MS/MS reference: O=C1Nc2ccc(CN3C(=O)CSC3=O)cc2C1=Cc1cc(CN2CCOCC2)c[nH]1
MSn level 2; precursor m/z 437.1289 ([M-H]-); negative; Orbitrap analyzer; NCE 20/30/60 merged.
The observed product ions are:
TALL, above 30% of base peak: m/z 115.9808 [C3H2NO2S-], 233.0714, 320.1389 [C19H18N3O2-]
MEDIUM, 5-30%: m/z 234.0792, 350.0588, 437.1271 [C22H21N4O4S-]
SHORT, below 5%: m/z 41.9981 [CNO-], 235.0870
